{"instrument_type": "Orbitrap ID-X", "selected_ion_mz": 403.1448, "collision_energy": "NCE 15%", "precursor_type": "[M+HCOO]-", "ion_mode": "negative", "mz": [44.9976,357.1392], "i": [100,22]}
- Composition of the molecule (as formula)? C18H22N4O2S
- Annotation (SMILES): O=C(C)Nc1cnn(C2CCN(C(=O)c3ccccc3SCC)C2)c1
